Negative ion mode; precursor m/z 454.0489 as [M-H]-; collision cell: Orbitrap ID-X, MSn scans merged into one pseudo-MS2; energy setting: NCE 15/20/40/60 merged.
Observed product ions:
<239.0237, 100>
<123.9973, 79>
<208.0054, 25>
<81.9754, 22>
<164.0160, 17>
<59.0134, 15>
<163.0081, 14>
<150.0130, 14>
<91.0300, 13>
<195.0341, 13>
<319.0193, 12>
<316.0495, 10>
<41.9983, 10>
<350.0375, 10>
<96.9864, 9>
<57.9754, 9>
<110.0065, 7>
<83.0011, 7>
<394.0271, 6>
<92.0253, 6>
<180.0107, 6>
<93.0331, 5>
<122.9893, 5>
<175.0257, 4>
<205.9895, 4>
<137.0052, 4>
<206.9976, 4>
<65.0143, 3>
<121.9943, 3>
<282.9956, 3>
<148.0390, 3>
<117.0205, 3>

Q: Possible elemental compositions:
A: C16H18Cl2F3N5OS (+0.1 ppm), C16H17N5O7S2 (-1.7 ppm), C13H19Cl2N7O5S (+3.6 ppm), C12H19ClN7O6PS (+4.0 ppm), C18H11FN7O5P (+4.1 ppm); 178 CHNOPSFCl formulas within 5 ppm
Q: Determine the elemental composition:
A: C16H17N5O7S2
Q: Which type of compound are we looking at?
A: Beta lactams
Q: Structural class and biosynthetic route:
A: Amino acids and Peptides > β-lactams > Cephalosporins
Q: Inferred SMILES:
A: CON=C(C(=O)NC1C(=O)N2C(C(=O)O)=C(COC(C)=O)CSC12)c1csc(N)n1
Q: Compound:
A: cefotaxime
Q: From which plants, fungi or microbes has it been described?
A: Melodinus khasianus, Melodinus cochinchinensis
